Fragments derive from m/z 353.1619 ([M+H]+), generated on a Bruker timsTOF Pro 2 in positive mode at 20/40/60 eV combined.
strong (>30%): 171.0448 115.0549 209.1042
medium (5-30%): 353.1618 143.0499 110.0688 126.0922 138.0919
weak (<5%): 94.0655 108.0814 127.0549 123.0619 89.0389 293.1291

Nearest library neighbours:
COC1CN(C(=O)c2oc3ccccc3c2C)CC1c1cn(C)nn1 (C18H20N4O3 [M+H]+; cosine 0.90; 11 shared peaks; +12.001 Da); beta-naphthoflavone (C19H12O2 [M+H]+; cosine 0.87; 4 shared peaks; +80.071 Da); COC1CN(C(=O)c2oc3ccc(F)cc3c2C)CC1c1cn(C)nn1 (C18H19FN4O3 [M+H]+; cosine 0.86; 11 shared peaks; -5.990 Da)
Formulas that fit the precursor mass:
C12H25F4N2O3P (+2.1 ppm), C19H20N4O3 (+3.1 ppm), C15H24F3N2O2P (+5.3 ppm), C24H20N2O (-8.3 ppm); 56 CHNOPSFCl formulas within 10 ppm
Proposed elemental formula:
C19H20N4O3
Major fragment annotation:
209.1042 C9H13N4O2+, 171.0448 C11H7O2+, 143.0499 C10H7O+, 138.0919 C8H12NO+, 115.0549 C9H7+
Functional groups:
amide, methoxy, benzene ring, pyrrolidine, furan
Give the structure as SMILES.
COC1CN(C(=O)c2occc2-c2ccccc2)CC1c1cn(C)nn1
Q: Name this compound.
4-[(3S,4S)-4-methoxy-1-(3-phenylfuran-2-carbonyl)pyrrolidin-3-yl]-1-methyl-1H-1,2,3-triazole
